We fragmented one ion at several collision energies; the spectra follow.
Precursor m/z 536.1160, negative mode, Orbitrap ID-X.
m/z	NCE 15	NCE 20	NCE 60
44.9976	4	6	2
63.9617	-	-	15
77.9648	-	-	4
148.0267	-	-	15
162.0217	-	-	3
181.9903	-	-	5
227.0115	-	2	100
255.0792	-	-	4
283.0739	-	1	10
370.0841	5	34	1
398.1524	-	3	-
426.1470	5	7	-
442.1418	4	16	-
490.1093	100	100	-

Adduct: [M+HCOO]-
Formula: C22H25N3O6S2
Smiles: COc1ccc(N2C(=O)C(C)(C)CS2(=O)=O)cc1S(=O)(=O)NCCc1c[nH]c2ccccc12
